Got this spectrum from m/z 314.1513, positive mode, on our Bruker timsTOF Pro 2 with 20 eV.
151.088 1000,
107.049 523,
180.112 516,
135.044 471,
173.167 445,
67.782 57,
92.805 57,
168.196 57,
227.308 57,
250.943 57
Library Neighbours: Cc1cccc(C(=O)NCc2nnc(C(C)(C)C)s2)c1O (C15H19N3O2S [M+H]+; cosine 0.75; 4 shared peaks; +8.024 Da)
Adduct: [M+H]+
Formula: C17H19N3O3
Fragments: 180.112 C9H14N3O+, 151.088 C8H11N2O+, 107.049 C7H7O+
Smiles: COCc1ncc2c(n1)CCN(Cc1ccc(C(=O)O)cc1)C2
